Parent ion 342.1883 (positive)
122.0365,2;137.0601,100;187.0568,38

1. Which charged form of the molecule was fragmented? [M+H]+
2. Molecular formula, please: C18H25F2NO3
3. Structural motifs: methoxy, tertiary amine, benzene ring, morpholine
4. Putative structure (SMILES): c1(CN2CCOC3(CCCCC3)C2)ccc(OC(F)F)c(OC)c1
5. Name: 4-{[4-(difluoromethoxy)-3-methoxyphenyl]methyl}-1-oxa-4-azaspiro[5.5]undecane
6. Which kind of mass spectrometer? Bruker timsTOF Pro 2
7. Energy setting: 40 eV
8. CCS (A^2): 182.2
